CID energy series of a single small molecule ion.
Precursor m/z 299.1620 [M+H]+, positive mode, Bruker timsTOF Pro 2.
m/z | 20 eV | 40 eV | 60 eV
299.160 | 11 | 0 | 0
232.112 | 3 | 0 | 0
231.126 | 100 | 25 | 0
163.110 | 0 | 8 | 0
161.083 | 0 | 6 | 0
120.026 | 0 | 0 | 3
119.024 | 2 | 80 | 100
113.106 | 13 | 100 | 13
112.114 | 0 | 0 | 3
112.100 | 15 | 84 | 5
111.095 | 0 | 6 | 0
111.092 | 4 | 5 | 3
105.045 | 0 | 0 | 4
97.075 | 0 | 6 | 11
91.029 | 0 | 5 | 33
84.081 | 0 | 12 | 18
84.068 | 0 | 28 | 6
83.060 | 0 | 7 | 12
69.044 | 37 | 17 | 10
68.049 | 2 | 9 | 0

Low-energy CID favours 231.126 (C12H15N4O+), whereas high-energy CID favours 119.024 (C6H3N2O+).
FORMULA	C15H18N6O
SMILES	C(=O)(c1c[nH]c(C#N)c1)N1CCN(CC)C(c2ncc[nH]2)C1
